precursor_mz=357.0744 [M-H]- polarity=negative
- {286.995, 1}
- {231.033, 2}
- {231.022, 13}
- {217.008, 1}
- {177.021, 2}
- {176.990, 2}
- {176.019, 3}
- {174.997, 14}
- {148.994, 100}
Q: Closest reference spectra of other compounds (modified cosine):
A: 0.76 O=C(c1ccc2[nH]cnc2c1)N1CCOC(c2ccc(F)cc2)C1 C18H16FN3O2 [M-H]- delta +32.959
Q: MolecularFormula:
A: C18H18N2O2S2
Q: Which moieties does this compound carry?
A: amide, lactam, thioether, benzene ring, thiophene
Q: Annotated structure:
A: C=CCN(Cc1cccs1)C(=O)c1ccc2c(c1)NC(=O)CCS2
Q: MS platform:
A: Bruker timsTOF Pro 2
Q: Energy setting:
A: 60 eV
Q: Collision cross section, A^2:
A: 189.8
